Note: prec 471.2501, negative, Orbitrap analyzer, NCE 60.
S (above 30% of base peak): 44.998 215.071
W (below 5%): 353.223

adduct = [M+HCOO]-
neutral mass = 426.2519
formula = C25H34N2O4
fragments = 215.071 C13H11O3-
smiles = Cc1cc(OC(C)C(=O)NC2CC(C)(C)NC(C)(C)C2)c2c3c(c(=O)oc2c1)CCC3
